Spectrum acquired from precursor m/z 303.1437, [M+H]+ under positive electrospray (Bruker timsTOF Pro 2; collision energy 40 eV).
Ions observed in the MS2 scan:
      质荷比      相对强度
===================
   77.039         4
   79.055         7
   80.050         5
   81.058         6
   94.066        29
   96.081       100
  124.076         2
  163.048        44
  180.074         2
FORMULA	C13H17F3N4O
GROUPS	amide, secondary amine, pyrrolidine, pyrazole, trifluoromethyl
SMILES	Cn1nc(CNC(=O)C23CCC2CNC3)cc1C(F)(F)F
NAME	rac-(1R,5R)-N-{[1-methyl-5-(trifluoromethyl)-1H-pyrazol-3-yl]methyl}-3-azabicyclo[3.2.0]heptane-1-carboxamide
